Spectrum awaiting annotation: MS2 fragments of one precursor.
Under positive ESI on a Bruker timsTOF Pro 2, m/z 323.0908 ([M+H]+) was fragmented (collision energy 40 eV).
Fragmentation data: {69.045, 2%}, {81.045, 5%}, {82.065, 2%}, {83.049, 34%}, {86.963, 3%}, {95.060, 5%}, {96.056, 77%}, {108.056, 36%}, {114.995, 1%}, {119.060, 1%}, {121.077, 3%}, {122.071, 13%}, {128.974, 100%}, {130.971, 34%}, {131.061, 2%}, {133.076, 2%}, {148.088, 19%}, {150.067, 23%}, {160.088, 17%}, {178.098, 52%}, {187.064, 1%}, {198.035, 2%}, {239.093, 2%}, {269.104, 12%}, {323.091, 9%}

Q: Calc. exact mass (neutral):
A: 322.0833
Q: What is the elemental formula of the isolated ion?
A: C14H16ClN4O3+
Q: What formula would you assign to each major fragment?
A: 178.098 C9H12N3O+; 128.974 C5H2ClO2+; 96.056 C4H6N3+
Q: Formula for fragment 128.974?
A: C5H2ClO2+
Q: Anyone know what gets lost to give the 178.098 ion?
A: C5H4ClNO2
Q: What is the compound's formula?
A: C14H15ClN4O3
Q: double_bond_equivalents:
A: 9
Q: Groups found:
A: amide; aniline nitrogen; furan; pyrimidine; aryl chloride
Q: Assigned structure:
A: C(=O)(NC1CCOCC1Nc1ccncn1)c1ccoc1Cl
